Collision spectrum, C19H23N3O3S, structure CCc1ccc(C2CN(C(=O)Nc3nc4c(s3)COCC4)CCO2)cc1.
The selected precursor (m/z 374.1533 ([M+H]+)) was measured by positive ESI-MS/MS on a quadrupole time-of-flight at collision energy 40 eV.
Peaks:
70.029,8
119.086,4
127.032,5
129.070,4
131.086,9
133.101,4
147.105,8
148.112,4
153.012,35
156.082,4
157.043,6
183.023,100
185.019,6
192.139,41
200.107,5
218.118,22
